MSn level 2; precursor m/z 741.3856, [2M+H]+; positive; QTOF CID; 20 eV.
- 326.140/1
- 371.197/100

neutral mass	370.1893
formula	C21H26N2O4
groups	amide, methoxy, benzene ring
smiles	CCCOc1cc(OC)ccc1C(=O)Nc1cc(C(=O)NCC)ccc1C
name	N-[5-(ethylcarbamoyl)-2-methylphenyl]-4-methoxy-2-propoxybenzamide
